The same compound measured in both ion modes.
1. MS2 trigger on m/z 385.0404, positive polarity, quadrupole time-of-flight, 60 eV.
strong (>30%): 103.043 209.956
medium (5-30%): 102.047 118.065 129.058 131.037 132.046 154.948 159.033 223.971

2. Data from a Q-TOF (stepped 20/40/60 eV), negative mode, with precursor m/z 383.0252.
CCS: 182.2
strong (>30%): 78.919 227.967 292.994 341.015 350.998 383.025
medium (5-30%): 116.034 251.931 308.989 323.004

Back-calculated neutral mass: 384.0331 from 385.0404 as [M+H]+, 384.0325 from 383.0252 as [M-H]-.
- From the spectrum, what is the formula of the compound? C15H17BrN2O5
- Identify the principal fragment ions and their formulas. from the [M-H]- precursor, 350.998 C14H12BrN2O4-; 341.015 C13H14BrN2O4-; 292.994 C12H10BrN2O2-; 227.967 C8H7BrNO2-; 78.919 Br-
- Name: methyl 2-{2-[(1-acetylazetidin-3-yl)oxy]acetamido}-4-bromobenzoate
- Annotated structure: COC(=O)c1ccc(Br)cc1NC(=O)COC1CN(C(C)=O)C1
